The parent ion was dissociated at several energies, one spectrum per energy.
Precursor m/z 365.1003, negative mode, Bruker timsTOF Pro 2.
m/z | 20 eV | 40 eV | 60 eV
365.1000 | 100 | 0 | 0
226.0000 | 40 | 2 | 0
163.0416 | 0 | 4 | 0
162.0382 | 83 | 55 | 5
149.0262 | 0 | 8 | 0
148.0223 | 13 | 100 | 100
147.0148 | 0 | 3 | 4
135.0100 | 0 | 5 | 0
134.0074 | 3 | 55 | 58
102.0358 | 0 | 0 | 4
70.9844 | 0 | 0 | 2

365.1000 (C17H21N2O3S2-) is most intense at low collision energy but is overtaken by 148.0223 (C8H6NS-) at high collision energy.
Adduct	[M-H]-
Fragments	226.0000 C9H8NO2S2-, 148.0223 C8H6NS-, 134.0074 C7H4NS-
Formula	C17H22N2O3S2
Smiles	CC1CCCCC1NC(=O)CS(=O)(=O)Cc1nc2ccccc2s1
